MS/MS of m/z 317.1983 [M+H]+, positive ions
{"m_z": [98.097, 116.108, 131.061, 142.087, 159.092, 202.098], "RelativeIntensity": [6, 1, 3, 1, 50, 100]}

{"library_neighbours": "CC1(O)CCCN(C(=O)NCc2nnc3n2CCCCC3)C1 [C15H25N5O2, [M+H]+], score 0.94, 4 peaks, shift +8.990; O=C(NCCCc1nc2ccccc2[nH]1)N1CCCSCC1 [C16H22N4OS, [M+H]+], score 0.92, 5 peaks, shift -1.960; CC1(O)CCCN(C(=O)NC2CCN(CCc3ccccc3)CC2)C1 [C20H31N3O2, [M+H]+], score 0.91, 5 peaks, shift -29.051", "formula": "C17H24N4O2", "precursor_ion": "C17H25N4O2+", "fragments": "202.098 C11H12N3O+; 159.092 C10H11N2+; 98.097 C6H12N+", "groups": "alcohol; urea; benzene ring; piperidine; imidazole", "smiles": "CC1(O)CCN(C(=O)NCCCc2nc3ccccc3[nH]2)CC1", "instrument": "Bruker timsTOF Pro 2", "collision_energy": "40 eV"}
